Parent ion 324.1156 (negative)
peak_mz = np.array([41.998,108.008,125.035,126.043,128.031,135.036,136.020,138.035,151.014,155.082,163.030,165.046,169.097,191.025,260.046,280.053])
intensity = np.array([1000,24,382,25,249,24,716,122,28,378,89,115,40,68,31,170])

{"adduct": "[M-H]-", "formula": "C15H17F2N3O3", "groups": "amide, imide, urea, benzene ring, aryl fluoride", "smiles": "C1(CC)(CC)NC(=O)N(CC(=O)Nc2ccc(F)cc2F)C1=O", "instrument": "Orbitrap ID-X", "collision_energy": "NCE 60"}
